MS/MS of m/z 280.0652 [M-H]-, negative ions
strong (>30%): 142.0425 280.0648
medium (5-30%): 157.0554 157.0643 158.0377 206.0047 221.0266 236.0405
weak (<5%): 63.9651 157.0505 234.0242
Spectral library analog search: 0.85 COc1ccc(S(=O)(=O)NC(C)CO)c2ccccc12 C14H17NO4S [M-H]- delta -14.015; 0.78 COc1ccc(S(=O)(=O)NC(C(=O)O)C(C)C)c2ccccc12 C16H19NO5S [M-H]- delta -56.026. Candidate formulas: C13H15NO4S (+1.1 ppm), C12H13FN3O2P (-1.7 ppm), C8H16ClN5O2S (+4.1 ppm), C9H15NO9 (-7.8 ppm), C13H12FNO5 (+9.0 ppm); 31 CHNOPSFCl formulas within 10 ppm. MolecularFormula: C13H15NO4S. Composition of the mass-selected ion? C13H14NO4S-. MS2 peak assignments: 236.0405 C11H10NO3S-; 221.0266 C11H9O3S-; 157.0643 C11H9O-; 142.0425 C10H6O-. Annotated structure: COc1ccc2cc(S(=O)(=O)NCCO)ccc2c1. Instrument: Bruker timsTOF Pro 2. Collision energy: stepped 20/40/60 eV. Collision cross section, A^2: 175.7.
